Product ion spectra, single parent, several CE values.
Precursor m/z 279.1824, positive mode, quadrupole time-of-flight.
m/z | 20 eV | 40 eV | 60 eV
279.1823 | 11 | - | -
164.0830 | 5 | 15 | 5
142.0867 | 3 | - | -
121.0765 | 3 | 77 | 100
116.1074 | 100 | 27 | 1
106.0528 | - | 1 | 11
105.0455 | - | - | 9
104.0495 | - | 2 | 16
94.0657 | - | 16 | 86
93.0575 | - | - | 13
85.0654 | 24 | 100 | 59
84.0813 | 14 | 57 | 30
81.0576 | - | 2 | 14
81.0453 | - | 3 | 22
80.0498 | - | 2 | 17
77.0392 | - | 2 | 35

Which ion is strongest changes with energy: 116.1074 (C6H14NO+) at the low end, 121.0765 (C7H9N2+) at the high end.
Q: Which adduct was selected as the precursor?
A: [M+H]+
Q: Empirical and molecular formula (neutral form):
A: C14H22N4O2
Q: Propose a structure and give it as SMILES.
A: O(C)C1CC(N(C)C(=O)NC2CCc3[nH]ncc3C2)C1
